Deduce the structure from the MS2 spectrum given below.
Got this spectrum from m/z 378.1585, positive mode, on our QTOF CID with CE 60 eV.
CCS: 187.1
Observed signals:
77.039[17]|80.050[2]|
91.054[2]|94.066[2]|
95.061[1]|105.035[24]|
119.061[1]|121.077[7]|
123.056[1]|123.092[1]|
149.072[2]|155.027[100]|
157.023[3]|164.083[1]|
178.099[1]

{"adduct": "[M+H]+", "formula": "C19H24ClN3O3", "smiles": "COc1ccc(CN(C)C(=O)c2c3c(nn2C)C(C)OC(C)C3)cc1Cl"}
